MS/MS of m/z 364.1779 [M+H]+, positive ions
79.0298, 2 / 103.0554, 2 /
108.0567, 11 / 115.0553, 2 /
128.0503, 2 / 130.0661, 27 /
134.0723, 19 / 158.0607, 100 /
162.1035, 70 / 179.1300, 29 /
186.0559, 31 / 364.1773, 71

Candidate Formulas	C17H22FN5O3 (-0.1 ppm), C10H28ClFN7O2P (-2.3 ppm), C20H21N5O2 (+3.0 ppm), C16H26FNO7 (+3.6 ppm), C15H21F4N5O (+6.6 ppm); 54 CHNOPSFCl formulas within 10 ppm
Formula	C20H21N5O2
Precursor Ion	C20H22N5O2+
Fragments	186.0559 C11H8NO2+, 162.1035 C9H12N3+, 158.0607 C10H8NO+
Smiles	O=C(Cc1cc2ccccc2[nH]c1=O)NC1CCCN(c2ncccn2)C1
Instrument	Bruker timsTOF Pro 2
Collision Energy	20/40/60 eV combined
Ccs	181.1
